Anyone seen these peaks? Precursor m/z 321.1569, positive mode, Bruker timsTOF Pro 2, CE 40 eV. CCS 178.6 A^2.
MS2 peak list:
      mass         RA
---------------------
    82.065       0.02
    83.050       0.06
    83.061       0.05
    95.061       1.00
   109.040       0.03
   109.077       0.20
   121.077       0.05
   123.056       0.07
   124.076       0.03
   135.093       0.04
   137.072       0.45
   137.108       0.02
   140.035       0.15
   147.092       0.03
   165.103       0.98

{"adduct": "[M+H]+", "fragments": "165.103 C9H13N2O+; 140.035 C6H6NO3+; 137.072 C7H9N2O+; 109.077 C6H9N2+; 95.061 C5H7N2+", "formula": "C15H20N4O4", "rdbe": "8", "groups": "amide, methoxy, pyrazole", "smiles": "COCc1cc(C(=O)NC2CCCOC2c2cnn(C)c2)no1"}
